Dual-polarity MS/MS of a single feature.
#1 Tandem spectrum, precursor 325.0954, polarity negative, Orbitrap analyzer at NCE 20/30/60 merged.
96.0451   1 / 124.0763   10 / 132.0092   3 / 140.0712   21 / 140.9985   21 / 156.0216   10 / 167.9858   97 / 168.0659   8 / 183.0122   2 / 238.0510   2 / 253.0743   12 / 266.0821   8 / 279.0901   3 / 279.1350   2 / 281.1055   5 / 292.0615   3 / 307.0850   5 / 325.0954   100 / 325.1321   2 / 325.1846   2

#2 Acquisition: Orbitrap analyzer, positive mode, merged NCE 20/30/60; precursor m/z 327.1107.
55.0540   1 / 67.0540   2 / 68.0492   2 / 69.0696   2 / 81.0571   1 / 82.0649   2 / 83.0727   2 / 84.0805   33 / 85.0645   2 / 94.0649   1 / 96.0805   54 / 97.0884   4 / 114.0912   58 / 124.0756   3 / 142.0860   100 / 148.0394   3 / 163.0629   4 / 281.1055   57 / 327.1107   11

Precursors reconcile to 326.1027 from 325.0954 as [M-H]-, 326.1034 from 327.1107 as [M+H]+.
Q: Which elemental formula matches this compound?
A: C15H19ClN2O4
Q: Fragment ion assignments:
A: from the [M-H]- precursor, 253.0743 C12H14ClN2O2-, 167.9858 C7H3ClNO2-, 156.0216 C7H7ClNO-, 140.0712 C7H10NO2-, 124.0763 C7H10NO-
Q: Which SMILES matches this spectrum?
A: COc1ccc(NC(=O)CN2CCCC2(C)C(=O)O)cc1Cl
